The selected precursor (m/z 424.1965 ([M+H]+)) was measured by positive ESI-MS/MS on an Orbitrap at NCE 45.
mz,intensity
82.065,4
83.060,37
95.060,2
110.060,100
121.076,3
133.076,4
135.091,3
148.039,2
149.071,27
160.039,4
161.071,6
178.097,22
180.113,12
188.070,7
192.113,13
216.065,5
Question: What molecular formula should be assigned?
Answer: C22H25N5O4
Question: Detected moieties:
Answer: amide; lactam; imide; benzene ring; imidazole
Question: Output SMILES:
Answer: CN1C(=O)CC(CNC(=O)CCCN2C(=O)c3ccccc3C2=O)C1c1nccn1C
